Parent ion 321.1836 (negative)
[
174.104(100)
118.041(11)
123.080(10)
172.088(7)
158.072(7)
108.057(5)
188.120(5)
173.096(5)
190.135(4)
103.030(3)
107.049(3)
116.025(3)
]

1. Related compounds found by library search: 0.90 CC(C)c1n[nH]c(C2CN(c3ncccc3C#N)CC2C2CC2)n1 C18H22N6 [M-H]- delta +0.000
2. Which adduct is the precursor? [M-H]-
3. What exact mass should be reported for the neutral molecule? 322.1906
4. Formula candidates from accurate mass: C18H22N6 (+0.9 ppm), C14H30N2O4S (-5.4 ppm), C18H27FN2S (+9.2 ppm), C10H23FN8O3 (+9.8 ppm); 24 CHNOPSFCl formulas within 10 ppm
5. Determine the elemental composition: C18H22N6
6. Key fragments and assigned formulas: 174.104 C10H12N3-, 123.080 C6H9N3-, 118.041 C6H4N3-
7. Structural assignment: CC(C)c1n[nH]c(C2CN(c3ccc(C#N)nc3)CC2C2CC2)n1
8. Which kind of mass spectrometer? Bruker timsTOF Pro 2
9. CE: 60 eV
10. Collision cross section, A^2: 186.7
